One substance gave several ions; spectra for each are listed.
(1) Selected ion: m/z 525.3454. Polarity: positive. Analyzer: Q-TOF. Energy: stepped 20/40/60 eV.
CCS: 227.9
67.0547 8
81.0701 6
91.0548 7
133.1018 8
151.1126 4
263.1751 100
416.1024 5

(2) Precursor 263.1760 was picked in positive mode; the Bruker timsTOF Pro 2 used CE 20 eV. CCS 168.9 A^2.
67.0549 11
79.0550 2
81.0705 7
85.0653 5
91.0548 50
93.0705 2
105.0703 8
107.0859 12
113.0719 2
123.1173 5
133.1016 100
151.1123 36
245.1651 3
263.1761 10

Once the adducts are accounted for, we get 262.1691 from 525.3454 as [2M+H]+, 262.1687 from 263.1760 as [M+H]+.
1. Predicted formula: C15H22N2O2
2. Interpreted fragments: from the [2M+H]+ precursor, 263.1751 C15H23N2O2+, 133.1018 C10H13+, 91.0548 C7H7+, 81.0701 C6H9+, 67.0547 C5H7+
3. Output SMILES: Cc1conc1CNC(=O)C1CC1C1CCCCC1
